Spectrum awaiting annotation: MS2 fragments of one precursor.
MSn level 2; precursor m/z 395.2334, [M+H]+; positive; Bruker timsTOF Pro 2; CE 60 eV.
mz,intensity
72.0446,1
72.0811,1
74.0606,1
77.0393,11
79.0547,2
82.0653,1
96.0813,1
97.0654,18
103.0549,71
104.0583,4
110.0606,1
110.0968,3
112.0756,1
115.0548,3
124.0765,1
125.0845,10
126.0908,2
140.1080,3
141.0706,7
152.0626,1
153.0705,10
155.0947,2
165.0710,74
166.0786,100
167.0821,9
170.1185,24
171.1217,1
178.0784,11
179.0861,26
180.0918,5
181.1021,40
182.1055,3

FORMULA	C24H30N2O3
SMILES	O=C(CN1CCOC2(CCOCC2)C1)NC(Cc1ccccc1)c1ccccc1
